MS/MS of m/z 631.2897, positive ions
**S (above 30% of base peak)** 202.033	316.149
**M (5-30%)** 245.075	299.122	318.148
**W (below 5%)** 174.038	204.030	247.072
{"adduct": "[2M+H]+", "formula": "C17H21N3OS", "fragments": "316.149 C17H22N3OS+; 299.122 C17H19N2OS+; 245.075 C13H13N2OS+; 202.033 C11H8NOS+", "smiles": "Cc1nc(-c2ccc(C(=O)N3CCNC(C)(C)C3)cc2)cs1", "instrument": "Bruker timsTOF Pro 2", "collision_energy": "20/40/60 eV combined", "ccs": "266.5"}
